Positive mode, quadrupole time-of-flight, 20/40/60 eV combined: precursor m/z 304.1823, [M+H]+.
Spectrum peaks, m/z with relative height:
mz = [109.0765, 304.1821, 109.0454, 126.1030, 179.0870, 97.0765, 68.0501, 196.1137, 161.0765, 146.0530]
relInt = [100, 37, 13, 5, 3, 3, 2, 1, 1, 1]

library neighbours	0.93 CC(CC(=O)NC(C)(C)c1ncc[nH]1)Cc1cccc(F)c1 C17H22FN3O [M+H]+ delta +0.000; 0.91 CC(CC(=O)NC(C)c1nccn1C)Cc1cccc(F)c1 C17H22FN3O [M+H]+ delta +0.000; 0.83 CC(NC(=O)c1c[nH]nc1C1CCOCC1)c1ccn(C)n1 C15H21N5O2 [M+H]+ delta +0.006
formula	C17H22FN3O
rdbe	8
smiles	Cc1nc(CNC(=O)CC(C)Cc2cccc(F)c2)[nH]c1C
name	N-[(4,5-dimethyl-1H-imidazol-2-yl)methyl]-4-(3-fluorophenyl)-3-methylbutanamide
